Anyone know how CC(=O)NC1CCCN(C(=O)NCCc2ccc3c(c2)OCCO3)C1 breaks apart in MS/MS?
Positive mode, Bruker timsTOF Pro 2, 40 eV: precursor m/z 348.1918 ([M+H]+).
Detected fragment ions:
84.081:100 (C5H10N+)
169.098:35 (C8H13N2O2+)
127.088:29 (C6H11N2O+)
143.119:29 (C7H15N2O+)
126.092:20 (C7H12NO+)
163.076:10 (C10H11O2+)
101.108:3 (C5H13N2+)
128.071:2
Ion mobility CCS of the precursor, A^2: 176.9
